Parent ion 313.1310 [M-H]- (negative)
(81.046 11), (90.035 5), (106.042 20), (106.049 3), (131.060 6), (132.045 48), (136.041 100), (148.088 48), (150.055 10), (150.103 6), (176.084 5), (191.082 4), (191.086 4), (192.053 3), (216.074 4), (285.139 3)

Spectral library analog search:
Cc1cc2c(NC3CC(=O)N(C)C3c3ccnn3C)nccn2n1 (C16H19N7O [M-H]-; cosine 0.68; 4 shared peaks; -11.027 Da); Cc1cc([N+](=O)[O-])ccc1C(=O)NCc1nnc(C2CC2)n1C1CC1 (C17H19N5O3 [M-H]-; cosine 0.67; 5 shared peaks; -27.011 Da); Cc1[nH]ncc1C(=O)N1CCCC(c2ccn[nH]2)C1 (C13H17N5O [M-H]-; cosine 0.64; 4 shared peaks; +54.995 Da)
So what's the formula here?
C16H18N4O3
Can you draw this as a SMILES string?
Cc1cc(C(=O)N2CCCC(c3ccn[nH]3)C2)ccc1[N+](=O)[O-]
Instrument:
Bruker timsTOF Pro 2
CE:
40 eV
Collision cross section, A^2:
171.9
